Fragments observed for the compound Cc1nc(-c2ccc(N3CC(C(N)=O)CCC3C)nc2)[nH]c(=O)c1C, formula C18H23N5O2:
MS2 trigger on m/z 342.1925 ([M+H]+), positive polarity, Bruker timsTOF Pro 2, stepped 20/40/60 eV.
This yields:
200.082/17 "C11H10N3O+";217.108/13 "C11H13N4O+";218.095/18;229.109/32 "C12H13N4O+";255.124/14 "C14H15N4O+";297.171/35 "C17H21N4O+";325.166/32 "C18H21N4O2+";342.193/100 "C18H24N5O2+"
Ion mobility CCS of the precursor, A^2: 185.0
